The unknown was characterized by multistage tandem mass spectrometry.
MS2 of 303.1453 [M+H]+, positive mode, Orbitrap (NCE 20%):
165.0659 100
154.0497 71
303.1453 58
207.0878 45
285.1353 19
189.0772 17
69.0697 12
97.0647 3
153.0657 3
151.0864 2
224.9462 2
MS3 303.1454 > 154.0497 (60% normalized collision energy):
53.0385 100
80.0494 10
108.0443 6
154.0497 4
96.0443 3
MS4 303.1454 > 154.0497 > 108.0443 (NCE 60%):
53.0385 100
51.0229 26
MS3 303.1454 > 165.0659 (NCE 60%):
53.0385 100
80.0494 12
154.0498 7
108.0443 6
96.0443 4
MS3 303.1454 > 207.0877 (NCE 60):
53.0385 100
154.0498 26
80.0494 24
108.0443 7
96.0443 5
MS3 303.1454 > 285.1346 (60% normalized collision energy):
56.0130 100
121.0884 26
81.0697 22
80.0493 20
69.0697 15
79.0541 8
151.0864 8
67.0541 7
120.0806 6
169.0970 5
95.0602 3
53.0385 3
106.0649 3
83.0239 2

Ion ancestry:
C15H19N4O3+ -(C7H10N2O)-> C8H9N2O2+
C15H19N4O3+ -(C6H8O)-> C9H11N4O2+
C15H19N4O3+ -(H2O)-> C15H17N4O2+
- Which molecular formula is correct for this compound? C15H18N4O3
- What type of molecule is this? Organic acids and derivatives > Carboxylic acids and derivatives > Carboxylic acid derivatives
- Output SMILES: O=C(NCc1noc(C2CCCC2)n1)c1coc(C2CC2)n1
